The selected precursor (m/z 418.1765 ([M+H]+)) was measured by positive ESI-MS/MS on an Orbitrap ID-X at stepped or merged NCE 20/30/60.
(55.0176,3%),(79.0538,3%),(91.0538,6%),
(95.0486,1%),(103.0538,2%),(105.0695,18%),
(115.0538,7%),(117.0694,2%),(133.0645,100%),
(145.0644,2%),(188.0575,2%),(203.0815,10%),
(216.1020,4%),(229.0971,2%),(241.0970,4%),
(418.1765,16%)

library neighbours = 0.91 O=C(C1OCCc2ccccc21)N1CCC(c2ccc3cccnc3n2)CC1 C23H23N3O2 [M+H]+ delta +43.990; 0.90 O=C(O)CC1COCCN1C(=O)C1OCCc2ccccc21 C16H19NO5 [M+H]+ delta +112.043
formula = C24H23N3O4
fragments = 241.0970 C14H13N2O2+, 216.1020 C13H14NO2+, 203.0815 C11H11N2O2+, 133.0645 C9H9O+, 115.0538 C9H7+, 105.0695 C8H9+, 91.0538 C7H7+, 55.0176 C3H3O+
diagnostic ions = 91.0538 = benzyl/tropylium
groups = amide; methoxy; benzene ring
smiles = COc1ccccc1-c1ccc(=O)n(C2CN(C(=O)C3OCCc4ccccc43)C2)n1
